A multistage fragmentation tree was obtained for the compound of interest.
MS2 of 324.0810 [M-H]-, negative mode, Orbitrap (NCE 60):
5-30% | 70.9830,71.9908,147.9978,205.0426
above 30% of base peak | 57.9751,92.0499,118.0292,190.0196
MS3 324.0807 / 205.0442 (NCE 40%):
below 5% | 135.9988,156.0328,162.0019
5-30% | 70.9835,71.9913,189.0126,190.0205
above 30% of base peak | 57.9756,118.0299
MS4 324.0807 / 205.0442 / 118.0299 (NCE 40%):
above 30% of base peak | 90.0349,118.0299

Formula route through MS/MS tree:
C17H14N3O2S-, minus C7H5NO gives C10H9N2OS-, minus C3H5NS gives C7H4NO-
formula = C17H15N3O2S
smiles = COc1ccc(-c2csc(NC(=O)Nc3ccccc3)n2)cc1
name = 1-(4-(4-methoxyphenyl)thiazol-2-yl)-3-phenylurea
